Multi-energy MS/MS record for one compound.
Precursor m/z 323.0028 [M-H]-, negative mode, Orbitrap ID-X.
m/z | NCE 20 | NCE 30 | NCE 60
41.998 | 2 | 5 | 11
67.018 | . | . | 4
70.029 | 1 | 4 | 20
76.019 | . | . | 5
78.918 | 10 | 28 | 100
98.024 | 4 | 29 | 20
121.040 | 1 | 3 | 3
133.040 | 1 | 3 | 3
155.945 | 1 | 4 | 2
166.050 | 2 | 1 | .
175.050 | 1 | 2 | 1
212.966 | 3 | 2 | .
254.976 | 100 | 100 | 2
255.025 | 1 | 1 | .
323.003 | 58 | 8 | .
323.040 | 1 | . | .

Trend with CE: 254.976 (C9H8BrN2O2-) dominant early, 78.918 (Br-) dominant late.
Question: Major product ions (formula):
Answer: 254.976 C9H8BrN2O2-; 98.024 C4H4NO2-; 78.918 Br-; 70.029 C3H4NO-; 41.998 CNO-
Question: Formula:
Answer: C13H13BrN2O3
Question: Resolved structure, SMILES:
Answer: CC(O)(CNC(=O)c1cncc(Br)c1)c1ccco1
